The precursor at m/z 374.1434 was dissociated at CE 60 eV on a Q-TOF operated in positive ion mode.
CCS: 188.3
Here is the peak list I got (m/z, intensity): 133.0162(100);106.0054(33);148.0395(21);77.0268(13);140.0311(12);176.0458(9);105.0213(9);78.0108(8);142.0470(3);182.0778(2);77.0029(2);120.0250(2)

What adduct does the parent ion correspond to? [M+H]+. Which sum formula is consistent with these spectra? C18H17F2N5O2. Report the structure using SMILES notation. COc1cc2[nH]nnc2cc1C(=O)NC1CCN(c2c(F)cccc2F)C1. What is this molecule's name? N-[1-(2,6-difluorophenyl)pyrrolidin-3-yl]-6-methoxy-1H-1,2,3-benzotriazole-5-carboxamide.
